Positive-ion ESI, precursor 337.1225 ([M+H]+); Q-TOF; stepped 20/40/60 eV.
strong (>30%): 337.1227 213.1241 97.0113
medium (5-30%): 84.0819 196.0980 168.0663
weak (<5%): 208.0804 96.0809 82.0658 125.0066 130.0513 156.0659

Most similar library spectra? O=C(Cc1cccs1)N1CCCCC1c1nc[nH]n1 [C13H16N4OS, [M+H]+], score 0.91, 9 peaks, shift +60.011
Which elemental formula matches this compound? C16H20N2O4S
Assigned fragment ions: 213.1241 C10H17N2O3+, 208.0804 C11H14NOS+, 196.0980 C10H14NO3+, 168.0663 C8H10NO3+, 97.0113 C5H5S+, 96.0809 C6H10N+, 84.0819 C5H10N+
double_bond_equivalents: 8
Predicted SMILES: O=C(O)C1CC(=O)N(C2CCN(C(=O)Cc3ccsc3)CC2)C1
